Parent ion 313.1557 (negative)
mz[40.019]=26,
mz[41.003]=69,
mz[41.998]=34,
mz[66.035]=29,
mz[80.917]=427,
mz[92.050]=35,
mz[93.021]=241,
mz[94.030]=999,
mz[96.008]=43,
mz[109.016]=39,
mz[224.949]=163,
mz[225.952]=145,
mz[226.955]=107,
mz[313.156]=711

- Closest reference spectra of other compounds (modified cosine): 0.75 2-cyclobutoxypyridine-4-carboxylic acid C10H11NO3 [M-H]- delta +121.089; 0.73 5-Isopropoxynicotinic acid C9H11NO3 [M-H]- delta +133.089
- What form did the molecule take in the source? [M-H]-
- Computed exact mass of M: 314.1630
- Which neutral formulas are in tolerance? C18H22N2O3 (-0.2 ppm), C16H24F2N2S (+0.5 ppm), C11H28ClN4O2P (-2.8 ppm); 17 CHNOPSFCl formulas within 5 ppm
- Identify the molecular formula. C18H22N2O3
- What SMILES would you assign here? C(C)(C)c1ccccc1NC(=O)c1ccnc(OCCOC)c1
- Instrument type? Orbitrap ID-X, MSn scans merged into one pseudo-MS2
- Energy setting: NCE 20/40/45/60 merged
